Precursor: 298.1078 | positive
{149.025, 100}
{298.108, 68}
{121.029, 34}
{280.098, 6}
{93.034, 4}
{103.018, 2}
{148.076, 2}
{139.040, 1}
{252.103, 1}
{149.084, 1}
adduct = [M+H]+
candidate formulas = C9H17ClFN5O3 (+0.4 ppm), C17H15NO4 (+1.4 ppm), C11H24NO2PS2 (+6.4 ppm); 39 CHNOPSFCl formulas within 10 ppm
formula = C17H15NO4
neutral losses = H2O (water) to 280.098
smiles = Cc1ccc2c(c1)OCCN2C(=O)c1cccc(C(=O)O)c1
instrument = Bruker timsTOF Pro 2
collision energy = stepped 20/40/60 eV
ccs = 168.2
